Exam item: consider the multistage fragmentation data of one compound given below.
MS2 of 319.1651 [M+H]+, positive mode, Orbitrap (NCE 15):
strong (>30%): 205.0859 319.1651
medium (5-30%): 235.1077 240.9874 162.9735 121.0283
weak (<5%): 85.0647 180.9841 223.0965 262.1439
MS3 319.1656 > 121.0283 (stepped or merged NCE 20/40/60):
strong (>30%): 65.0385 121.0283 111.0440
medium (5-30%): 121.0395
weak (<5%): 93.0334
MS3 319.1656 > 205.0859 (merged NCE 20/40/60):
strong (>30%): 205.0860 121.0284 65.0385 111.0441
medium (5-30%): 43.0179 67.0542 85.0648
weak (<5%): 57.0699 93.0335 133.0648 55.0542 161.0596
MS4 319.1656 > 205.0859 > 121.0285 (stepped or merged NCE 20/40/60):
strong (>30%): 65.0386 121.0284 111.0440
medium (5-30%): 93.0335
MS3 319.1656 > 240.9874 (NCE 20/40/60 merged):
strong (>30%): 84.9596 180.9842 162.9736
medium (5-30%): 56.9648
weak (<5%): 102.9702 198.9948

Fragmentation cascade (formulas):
C17H23N2O4+ -(C10H18N2O2)-> C7H5O2+
C17H23N2O4+ -(C5H10N2O)-> C12H13O3+ -(C5H8O)-> C7H5O2+
1. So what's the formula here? C17H22N2O4
2. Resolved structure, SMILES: CN1CCN(C(=O)c2cccc(OCC3CCCO3)c2)CC1=O
